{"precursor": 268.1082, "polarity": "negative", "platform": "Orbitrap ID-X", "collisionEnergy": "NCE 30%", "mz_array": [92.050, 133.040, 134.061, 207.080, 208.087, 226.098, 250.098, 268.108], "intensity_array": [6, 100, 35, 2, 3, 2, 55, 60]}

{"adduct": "[M-H]-", "candidate_formulas": "C7H19N5O4S (-1.1 ppm), C10H15F4N3O (+1.3 ppm), C8H12FN9O (+2.2 ppm), C15H15N3O2 (-3.5 ppm), C9H20ClN3O4 (+4.6 ppm); 9 CHNOPSFCl formulas within 5 ppm", "formula": "C15H15N3O2", "fragments": "250.098 C15H12N3O-; 208.087 C13H10N3-; 134.061 C8H8NO-; 133.040 C7H5N2O-; 92.050 C6H6N-", "neutral_losses": "H2O (water) to 250.098", "class": "Anilides", "name": "Tacedinaline", "smiles": "CC(=O)Nc1ccc(C(=O)Nc2ccccc2N)cc1"}
